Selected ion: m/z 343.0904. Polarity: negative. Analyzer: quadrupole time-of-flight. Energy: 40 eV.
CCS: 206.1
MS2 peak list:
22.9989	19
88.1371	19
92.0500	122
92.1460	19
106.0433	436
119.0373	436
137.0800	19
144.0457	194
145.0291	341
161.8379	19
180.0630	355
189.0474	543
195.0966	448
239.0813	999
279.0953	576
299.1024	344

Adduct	[M-H]-
Formula	C15H15F3N2O4
Smiles	O=C(O)c1ccc(C(=O)NC2CCCN(CC(F)(F)F)C2=O)cc1
